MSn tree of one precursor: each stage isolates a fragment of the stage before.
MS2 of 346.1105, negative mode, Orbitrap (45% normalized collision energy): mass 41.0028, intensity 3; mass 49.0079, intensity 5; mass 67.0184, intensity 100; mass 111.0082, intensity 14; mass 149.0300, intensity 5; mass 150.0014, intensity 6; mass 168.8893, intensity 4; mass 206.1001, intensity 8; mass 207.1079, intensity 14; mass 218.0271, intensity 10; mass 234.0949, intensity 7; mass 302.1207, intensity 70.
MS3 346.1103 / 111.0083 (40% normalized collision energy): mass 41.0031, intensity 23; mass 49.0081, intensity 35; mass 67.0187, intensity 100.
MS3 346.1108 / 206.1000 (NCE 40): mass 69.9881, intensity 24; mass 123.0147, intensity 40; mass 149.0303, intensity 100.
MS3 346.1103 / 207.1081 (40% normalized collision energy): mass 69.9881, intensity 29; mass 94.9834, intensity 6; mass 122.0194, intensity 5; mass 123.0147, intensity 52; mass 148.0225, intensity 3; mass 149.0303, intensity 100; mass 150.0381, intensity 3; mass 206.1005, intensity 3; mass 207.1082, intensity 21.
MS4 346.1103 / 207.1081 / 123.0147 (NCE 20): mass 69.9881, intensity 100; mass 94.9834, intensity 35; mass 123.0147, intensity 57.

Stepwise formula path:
C18H20NO4S-, minus C6H4O4 gives C12H16NS-
C18H20NO4S-, minus C6H3O4 gives C12H17NS-, minus C6H12 gives C6H5NS-
Which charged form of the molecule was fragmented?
[M-H]-
Empirical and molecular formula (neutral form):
C18H21NO4S
Identify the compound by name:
CaCCinh-A01
Deduced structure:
CC(C)(C)C1CCc2c(sc(NC(=O)c3ccco3)c2C(=O)O)C1
